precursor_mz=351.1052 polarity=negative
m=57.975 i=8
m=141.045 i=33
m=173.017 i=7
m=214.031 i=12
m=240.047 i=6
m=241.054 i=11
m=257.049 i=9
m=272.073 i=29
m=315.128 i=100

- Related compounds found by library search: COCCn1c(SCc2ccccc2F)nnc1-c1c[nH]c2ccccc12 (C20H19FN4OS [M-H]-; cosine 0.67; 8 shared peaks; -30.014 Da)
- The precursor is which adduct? [M+Cl]-
- Best-fit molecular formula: C16H20N4OS
- Precursor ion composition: C16H20ClN4OS-
- What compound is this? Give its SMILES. COCCn1c(SC(C)C)nnc1-c1c[nH]c2ccccc12
- Instrument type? Orbitrap ID-X
- Energy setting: NCE 15/20/60 merged
